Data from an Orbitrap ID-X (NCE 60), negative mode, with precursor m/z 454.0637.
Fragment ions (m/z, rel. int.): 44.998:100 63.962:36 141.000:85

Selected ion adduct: [M+HCOO]-
Formula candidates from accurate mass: C18H19NO6S2 (+0.3 ppm), C18H14ClF6NO (-3.2 ppm), C19H12F5N3S (-4.2 ppm), C14H19Cl2FN5O2P (+4.3 ppm), C12H16ClN5O9 (+4.5 ppm); 117 CHNOPSFCl formulas within 5 ppm
Which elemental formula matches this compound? C18H19NO6S2
Can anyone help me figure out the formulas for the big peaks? 44.998 CHO2-
Interpret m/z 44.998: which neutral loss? C18H19NO6S2
Identify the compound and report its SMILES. O=S1(=O)CC(NCc2ccc3c(c2)OCO3)C(S(=O)(=O)c2ccccc2)C1
